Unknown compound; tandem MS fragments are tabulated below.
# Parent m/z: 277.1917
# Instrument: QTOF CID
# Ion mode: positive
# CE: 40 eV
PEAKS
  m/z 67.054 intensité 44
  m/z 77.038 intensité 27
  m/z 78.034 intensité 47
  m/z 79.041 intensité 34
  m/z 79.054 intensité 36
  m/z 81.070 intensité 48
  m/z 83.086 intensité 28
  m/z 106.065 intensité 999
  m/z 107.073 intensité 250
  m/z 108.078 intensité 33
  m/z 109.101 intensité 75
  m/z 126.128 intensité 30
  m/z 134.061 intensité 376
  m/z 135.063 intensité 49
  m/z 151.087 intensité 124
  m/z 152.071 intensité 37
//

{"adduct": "[M+H]+", "formula": "C16H24N2O2", "name": "N-{[(2R,3R)-2-(propan-2-yl)oxolan-3-yl]methyl}-2-(pyridin-3-yl)propanamide", "smiles": "CC(C(=O)NCC1CCOC1C(C)C)c1cccnc1"}
